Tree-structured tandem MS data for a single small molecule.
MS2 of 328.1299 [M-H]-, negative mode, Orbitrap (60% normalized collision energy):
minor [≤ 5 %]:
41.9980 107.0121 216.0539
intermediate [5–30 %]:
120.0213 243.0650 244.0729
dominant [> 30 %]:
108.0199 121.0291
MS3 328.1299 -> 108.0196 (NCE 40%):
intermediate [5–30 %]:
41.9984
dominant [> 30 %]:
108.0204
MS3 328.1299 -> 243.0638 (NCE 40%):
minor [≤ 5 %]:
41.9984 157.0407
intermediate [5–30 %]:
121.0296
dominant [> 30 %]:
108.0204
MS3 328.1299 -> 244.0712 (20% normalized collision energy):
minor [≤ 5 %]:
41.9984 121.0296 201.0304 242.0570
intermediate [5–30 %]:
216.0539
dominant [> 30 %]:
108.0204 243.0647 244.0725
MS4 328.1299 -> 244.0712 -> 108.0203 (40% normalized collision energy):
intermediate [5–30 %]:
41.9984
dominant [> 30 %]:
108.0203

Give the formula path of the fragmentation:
C17H18N3O4- -(C13H16O3)-> C4H2N3O-
C17H18N3O4- -(C5H9O)-> C12H9N3O3-
C17H18N3O4- -(C5H8O)-> C12H10N3O3- -(C8H8O2)-> C4H2N3O-
formula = C17H19N3O4
smiles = COC(=O)c1ccc(C(=O)Nc2cnn(C3CCOCC3)c2)cc1
